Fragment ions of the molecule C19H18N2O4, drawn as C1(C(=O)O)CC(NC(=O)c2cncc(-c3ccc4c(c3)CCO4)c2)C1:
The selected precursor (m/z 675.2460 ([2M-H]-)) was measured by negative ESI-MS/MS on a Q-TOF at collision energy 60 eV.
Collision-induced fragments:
HIGH | 337.1187 [C19H17N2O4-], 293.1294 [C18H17N2O2-], 196.0768 [C13H10NO-]
MID | 265.0985 [C16H13N2O2-]
LOW | 239.0832 [C14H11N2O2-]
CCS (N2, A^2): 243.2
